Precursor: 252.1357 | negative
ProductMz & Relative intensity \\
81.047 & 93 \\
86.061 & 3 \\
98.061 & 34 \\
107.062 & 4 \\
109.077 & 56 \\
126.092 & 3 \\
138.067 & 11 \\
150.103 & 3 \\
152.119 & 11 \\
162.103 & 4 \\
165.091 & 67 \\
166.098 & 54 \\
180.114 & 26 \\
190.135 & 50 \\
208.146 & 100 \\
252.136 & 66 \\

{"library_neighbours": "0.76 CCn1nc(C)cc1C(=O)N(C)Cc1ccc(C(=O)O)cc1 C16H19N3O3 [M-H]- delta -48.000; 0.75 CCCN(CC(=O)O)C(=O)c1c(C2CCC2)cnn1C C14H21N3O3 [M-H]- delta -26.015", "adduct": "[M-H]-", "neutral_mass": "253.1426", "formula": "C12H19N3O3", "precursor_ion": "C12H18N3O3-", "rdbe": "5", "smiles": "CCCN(CC(=O)O)C(=O)c1cc(C)nn1CC", "instrument": "Bruker timsTOF Pro 2", "collision_energy": "20 eV", "ccs": "163.5"}
